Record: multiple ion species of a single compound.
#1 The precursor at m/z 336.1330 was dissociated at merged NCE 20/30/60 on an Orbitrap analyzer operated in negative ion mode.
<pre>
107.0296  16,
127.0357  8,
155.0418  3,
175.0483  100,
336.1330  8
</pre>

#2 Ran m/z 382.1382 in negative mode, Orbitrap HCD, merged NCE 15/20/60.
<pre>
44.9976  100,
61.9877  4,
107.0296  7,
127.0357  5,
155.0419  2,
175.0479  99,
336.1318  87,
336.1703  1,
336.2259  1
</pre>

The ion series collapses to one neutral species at 337.1403 from 336.1330 as [M-H]-, 337.1400 from 382.1382 as [M+HCOO]-.
formula	C17H18F3N3O
fragments	from the [M-H]- precursor, 175.0483 C7H6F3N2-, 155.0418 C7H5F2N2-
smiles	n1(CCNC(=O)c2ccccc2C)nc(C(F)(F)F)cc1C1CC1
